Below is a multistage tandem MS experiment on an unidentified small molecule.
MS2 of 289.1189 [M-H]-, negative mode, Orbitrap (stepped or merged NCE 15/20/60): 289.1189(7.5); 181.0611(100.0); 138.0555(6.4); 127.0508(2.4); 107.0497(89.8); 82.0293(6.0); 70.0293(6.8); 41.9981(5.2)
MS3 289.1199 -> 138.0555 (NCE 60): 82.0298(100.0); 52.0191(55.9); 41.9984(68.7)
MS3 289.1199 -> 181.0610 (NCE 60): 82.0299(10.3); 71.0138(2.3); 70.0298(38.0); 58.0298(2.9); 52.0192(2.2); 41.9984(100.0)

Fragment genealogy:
C15H17N2O4- -(C8H9NO2)-> C7H8NO2-
C15H17N2O4- -(C7H8O)-> C8H9N2O3-
1. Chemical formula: C15H18N2O4
2. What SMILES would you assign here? c1(OCCC(=O)NC2CCC(=O)NC2=O)ccc(C)cc1
